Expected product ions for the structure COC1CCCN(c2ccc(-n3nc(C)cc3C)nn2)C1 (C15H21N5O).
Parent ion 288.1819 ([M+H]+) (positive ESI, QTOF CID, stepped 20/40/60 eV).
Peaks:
tall, > 30 %:
228.1248	256.1563	288.1827
medium, 5–30 %:
132.0560	160.0876	202.1094
short, ≤ 5 %:
79.0290	95.0606	97.0763	105.0454	119.0606	187.0983	214.1087
CCS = 169.8
